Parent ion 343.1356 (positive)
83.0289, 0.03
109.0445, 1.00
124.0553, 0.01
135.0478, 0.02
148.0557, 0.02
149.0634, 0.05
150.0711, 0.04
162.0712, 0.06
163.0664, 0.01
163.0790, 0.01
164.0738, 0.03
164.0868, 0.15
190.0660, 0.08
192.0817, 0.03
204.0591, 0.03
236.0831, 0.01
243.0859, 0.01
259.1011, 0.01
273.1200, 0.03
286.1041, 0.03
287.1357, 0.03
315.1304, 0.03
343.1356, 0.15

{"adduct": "[M+H]+", "candidate_formulas": "C14H23N4O2PS (+1.1 ppm), C18H16F2N4O (-2.6 ppm), C12H21ClF6N2 (-4.2 ppm), C11H21F2N4O4P (+4.3 ppm), C15H25F3OS2 (-4.6 ppm); 33 CHNOPSFCl formulas within 5 ppm", "formula": "C18H16F2N4O", "fragments": "109.0445 C7H6F+", "groups": "amide; benzene ring; aryl fluoride", "smiles": "Cc1ccc(F)cc1-n1nnc(C(=O)NCc2ccccc2F)c1C", "name": "N-(2-fluorobenzyl)-1-(5-fluoro-2-methylphenyl)-5-methyl-1H-1,2,3-triazole-4-carboxamide", "instrument": "Orbitrap ID-X", "collision_energy": "merged NCE 20/30/60"}
